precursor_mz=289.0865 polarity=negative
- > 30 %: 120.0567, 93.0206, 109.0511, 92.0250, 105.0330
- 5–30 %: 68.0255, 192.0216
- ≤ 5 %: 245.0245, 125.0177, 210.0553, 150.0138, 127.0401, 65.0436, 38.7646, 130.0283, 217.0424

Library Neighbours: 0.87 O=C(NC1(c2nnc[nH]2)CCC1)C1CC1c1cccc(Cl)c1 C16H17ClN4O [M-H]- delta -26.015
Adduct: [M-H]-
Formula: C14H15ClN4O
Fragments: 120.0567 C6H6N3-; 109.0511 C4H5N4-; 105.0330 C7H5O-; 93.0206 C3HN4-; 92.0250 C4H2N3-
Smiles: Cc1cc(Cl)ccc1C(=O)NC1(c2nnc[nH]2)CCC1
Instrument: Bruker timsTOF Pro 2
Collision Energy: 60 eV
Ccs: 170.3
